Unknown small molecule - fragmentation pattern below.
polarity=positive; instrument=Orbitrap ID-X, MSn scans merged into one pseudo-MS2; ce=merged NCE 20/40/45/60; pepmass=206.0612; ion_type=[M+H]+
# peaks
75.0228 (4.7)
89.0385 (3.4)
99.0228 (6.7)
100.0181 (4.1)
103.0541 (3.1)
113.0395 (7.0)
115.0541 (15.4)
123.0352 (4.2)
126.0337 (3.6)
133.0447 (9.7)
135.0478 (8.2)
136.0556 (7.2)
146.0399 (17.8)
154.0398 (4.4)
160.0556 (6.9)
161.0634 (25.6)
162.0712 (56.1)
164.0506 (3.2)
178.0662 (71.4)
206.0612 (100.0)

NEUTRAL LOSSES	CO (carbon monoxide) to 178.0662, CO2 (carbon dioxide) to 162.0712, CH2O2 (formic acid (or H2O + CO)) to 160.0556
FORMULA	C11H8FNO2
SMILES	Cc1cc(C(=O)O)c2ccc(F)cc2n1
